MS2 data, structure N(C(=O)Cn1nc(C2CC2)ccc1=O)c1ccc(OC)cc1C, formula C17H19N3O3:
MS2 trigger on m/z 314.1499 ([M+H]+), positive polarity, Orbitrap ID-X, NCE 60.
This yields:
Major (above 30% of base peak): 149.070 121.052 | Moderate (5-30%): 93.057 94.065 122.060 120.044 92.049 | Minor (below 5%): 95.049 167.081 67.054 96.044 68.049 93.069 80.049 104.049
